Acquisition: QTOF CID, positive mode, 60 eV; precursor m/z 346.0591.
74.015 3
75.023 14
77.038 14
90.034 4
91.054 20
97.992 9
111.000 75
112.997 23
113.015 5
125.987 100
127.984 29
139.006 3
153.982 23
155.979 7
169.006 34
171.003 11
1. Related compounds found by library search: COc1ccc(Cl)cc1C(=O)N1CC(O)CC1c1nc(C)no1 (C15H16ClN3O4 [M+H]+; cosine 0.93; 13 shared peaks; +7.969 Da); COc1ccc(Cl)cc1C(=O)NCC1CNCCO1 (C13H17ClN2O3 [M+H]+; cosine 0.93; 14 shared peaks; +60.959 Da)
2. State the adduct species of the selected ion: [M+H]+
3. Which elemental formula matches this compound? C16H12ClN3O4
4. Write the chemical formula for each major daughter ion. 169.006 C8H6ClO2+, 111.000 C6H4Cl+, 91.054 C7H7+
5. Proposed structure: COc1ccc(Cl)cc1C(=O)Nc1cccc(-c2noc(=O)[nH]2)c1
6. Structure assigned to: 5-chloro-2-methoxy-N-[3-(5-oxo-4,5-dihydro-1,2,4-oxadiazol-3-yl)phenyl]benzamide
